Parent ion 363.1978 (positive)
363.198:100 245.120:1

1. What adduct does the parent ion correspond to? [M+H]+
2. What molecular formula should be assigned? C22H23FN4
3. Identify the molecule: Revaprazan
4. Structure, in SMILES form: Cc1nc(Nc2ccc(F)cc2)nc(N2CCc3ccccc3C2C)c1C
5. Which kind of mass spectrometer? Orbitrap ID-X
6. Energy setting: NCE 20
